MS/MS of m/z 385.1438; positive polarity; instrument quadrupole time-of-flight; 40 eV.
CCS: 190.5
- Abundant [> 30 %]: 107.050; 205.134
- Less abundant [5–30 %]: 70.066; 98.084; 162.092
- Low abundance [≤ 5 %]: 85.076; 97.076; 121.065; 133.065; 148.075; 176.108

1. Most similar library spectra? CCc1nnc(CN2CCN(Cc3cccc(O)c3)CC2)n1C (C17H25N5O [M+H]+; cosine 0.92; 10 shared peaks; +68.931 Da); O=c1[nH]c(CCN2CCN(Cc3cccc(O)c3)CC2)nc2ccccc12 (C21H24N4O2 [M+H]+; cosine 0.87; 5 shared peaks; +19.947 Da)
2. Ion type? [M+H]+
3. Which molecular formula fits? C20H21ClN4O2
4. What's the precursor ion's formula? C20H22ClN4O2+
5. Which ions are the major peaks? 205.134 C12H17N2O+; 107.050 C7H7O+; 98.084 C5H10N2+
6. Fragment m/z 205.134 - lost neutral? C8H5ClN2O
7. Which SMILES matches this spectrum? Oc1cccc(CN2CCN(Cc3nnc(-c4ccccc4Cl)o3)CC2)c1
